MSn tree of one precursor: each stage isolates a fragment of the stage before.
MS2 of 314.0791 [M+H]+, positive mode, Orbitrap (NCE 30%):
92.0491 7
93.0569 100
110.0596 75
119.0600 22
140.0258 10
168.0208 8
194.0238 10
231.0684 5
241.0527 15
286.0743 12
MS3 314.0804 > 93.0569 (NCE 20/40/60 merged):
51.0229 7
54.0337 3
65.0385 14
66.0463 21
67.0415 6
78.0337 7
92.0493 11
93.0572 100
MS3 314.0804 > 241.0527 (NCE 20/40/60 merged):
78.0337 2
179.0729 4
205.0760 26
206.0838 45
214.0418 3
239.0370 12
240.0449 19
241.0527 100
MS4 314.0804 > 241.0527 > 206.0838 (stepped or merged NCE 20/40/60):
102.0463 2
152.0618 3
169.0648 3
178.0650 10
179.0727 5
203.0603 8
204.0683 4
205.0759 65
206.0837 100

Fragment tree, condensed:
C15H13ClN5O+ -(C9H6ClN4O)-> C6H7N+
Formula: C15H12ClN5O
Smiles: O=C(NCc1ccccn1)c1cn(-c2cccc(Cl)c2)nn1
